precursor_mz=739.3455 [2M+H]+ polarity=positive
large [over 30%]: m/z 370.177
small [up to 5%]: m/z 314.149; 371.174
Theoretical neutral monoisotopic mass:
369.1689
What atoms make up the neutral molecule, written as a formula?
C20H23N3O4
Key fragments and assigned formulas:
370.177 C20H24N3O4+
Canonical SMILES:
CCC(=O)N1CCCN(C(=O)c2cccc(NC(=O)c3ccco3)c2)CC1
MS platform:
Bruker timsTOF Pro 2
Collision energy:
20 eV
CCS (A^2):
251.5
